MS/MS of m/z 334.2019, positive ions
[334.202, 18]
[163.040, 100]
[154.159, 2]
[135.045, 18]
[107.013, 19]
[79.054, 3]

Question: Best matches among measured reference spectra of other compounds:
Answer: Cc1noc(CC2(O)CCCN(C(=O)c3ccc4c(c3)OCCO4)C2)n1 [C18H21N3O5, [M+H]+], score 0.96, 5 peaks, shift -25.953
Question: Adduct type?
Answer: [M+H]+
Question: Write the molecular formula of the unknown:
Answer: C19H27NO4
Question: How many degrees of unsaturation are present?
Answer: 7
Question: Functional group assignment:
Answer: amide, alcohol, benzene ring
Question: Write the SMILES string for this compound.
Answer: O=C(NCC(CO)CC1CCCCC1)c1ccc2c(c1)OCCO2
Question: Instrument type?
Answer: Bruker timsTOF Pro 2
Question: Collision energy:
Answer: stepped 20/40/60 eV
Question: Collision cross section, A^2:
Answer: 188.4
